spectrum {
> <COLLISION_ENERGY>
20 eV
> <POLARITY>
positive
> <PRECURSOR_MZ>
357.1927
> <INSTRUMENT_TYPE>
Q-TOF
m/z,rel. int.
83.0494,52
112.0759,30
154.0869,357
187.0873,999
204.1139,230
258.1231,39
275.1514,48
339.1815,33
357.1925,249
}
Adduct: [M+H]+
Neutral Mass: 356.1848
Precursor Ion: C19H25N4O3+
Fragments: 339.1815 C19H23N4O2+; 275.1514 C14H19N4O2+; 258.1231 C14H16N3O2+; 204.1139 C11H14N3O+; 187.0873 C11H11N2O+; 154.0869 C8H12NO2+; 112.0759 C6H10NO+; 83.0494 C5H7O+
Neutral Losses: H2O (water) to 339.1815
Formula: C19H24N4O3
Rdbe: 10
Groups: amide; methoxy; benzene ring; pyrazole
Smiles: c1cn(-c2ccc(OC)cc2)nc1CNC(=O)CCNC(=O)C1CC1C
